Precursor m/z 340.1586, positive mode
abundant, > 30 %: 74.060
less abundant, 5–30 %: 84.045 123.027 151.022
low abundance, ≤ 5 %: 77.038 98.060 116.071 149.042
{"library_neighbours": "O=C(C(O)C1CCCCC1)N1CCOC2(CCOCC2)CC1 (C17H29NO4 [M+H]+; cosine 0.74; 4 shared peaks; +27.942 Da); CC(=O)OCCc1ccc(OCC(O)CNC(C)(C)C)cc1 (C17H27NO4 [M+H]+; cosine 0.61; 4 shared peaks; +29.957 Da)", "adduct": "[M+H]+", "neutral_mass": "339.1504", "candidate_formulas": "C17H25NO4S (+2.6 ppm), C11H26N5O3PS (+5.7 ppm), C9H22ClN9O3 (-6.2 ppm); 42 CHNOPSFCl formulas within 10 ppm", "formula": "C17H25NO4S", "fragments": "151.022 C8H7OS+, 149.042 C9H9S+, 123.027 C7H7S+, 98.060 C5H8NO+, 84.045 C4H6NO+, 74.060 C3H8NO+", "diagnostic_ions": "77.038 = phenyl", "smiles": "c1(C(C)(C)C)ccc(SCC(=O)NC(C)(CO)C(=O)OC)cc1", "instrument": "Bruker timsTOF Pro 2", "collision_energy": "60 eV", "ccs": "182.1"}
